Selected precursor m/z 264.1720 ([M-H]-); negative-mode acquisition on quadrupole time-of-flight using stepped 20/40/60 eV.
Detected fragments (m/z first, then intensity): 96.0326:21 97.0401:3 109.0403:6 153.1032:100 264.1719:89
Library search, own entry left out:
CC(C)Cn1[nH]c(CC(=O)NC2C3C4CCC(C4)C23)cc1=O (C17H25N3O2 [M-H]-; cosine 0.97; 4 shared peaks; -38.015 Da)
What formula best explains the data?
C14H23N3O2
Fragment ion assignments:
153.1032 C8H13N2O-, 109.0403 C5H5N2O-, 97.0401 C4H5N2O-, 96.0326 C4H4N2O-
Please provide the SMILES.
C(C(C)C)n1[nH]c(CC(=O)NC2CCCC2)cc1=O
